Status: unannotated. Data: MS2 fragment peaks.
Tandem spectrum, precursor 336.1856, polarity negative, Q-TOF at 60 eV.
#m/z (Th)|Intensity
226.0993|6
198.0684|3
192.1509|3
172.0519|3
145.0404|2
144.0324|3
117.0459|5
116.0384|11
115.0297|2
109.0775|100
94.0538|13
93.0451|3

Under [M-H]-, neutral M equals 336.1856 + 1.0073 = 337.1929 Da.
How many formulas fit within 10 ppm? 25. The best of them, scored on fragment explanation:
C16H24FN5O2 +4.4 ppm, 94%
C11H25ClFN9 +6.9 ppm, 95%
C19H23N5O +7.8 ppm, 96%
Formula C19H23N5O matches the most product ion signal (+7.8 ppm, 11 rings plus double bonds).
Identify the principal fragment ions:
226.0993 C13H12N3O-, loss of C6H10N2
117.0459 C7H5N2-, loss of C12H17N3O
116.0384 C7H4N2-, loss of C12H18N3O
109.0775 C6H9N2-, loss of C13H13N3O
94.0538 C5H6N2-, loss of C14H16N3O
Cleavage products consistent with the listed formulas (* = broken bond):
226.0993 *C1CCCN(C(=O)c2c[nH]c3ncccc23)C1
117.0459 *c1c[nH]c2ncccc12
116.0384 *c1c[nH]c2ncccc12
109.0775 *n1ccnc1C(C)C
Note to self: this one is CC(C)c1nccn1C1CCCN(C(=O)c2c[nH]c3ncccc23)C1, C19H23N5O.
